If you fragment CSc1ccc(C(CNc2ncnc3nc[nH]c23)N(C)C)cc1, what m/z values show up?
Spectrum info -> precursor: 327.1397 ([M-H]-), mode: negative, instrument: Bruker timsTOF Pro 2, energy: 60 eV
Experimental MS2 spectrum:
major	107.0368; 117.0202; 119.0367; 134.0471; 146.0471
moderate	90.0098; 92.0258; 118.0279; 132.0308; 133.0392; 134.0063; 150.0378
minor	106.0285; 144.0310
CCS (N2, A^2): 179.9
